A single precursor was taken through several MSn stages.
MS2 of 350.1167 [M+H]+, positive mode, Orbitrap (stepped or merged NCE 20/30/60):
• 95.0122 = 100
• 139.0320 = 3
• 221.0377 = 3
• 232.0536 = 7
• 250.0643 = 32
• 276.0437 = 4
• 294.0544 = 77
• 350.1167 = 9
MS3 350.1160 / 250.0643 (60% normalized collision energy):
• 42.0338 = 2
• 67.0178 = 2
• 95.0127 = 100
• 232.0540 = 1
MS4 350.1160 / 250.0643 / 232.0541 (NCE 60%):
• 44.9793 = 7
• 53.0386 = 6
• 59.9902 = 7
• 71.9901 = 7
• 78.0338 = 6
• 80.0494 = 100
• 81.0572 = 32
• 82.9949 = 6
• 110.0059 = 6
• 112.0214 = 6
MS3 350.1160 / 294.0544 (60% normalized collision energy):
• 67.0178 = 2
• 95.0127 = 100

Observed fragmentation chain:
C16H20N3O4S+, minus C5H8O2 gives C11H12N3O2S+, minus H2O gives C11H10N3OS+
C16H20N3O4S+, minus C4H8 gives C12H12N3O4S+
Formula	C16H19N3O4S
Smiles	CC(C)(C)OC(=O)N1CCc2nc(NC(=O)c3ccoc3)sc2C1
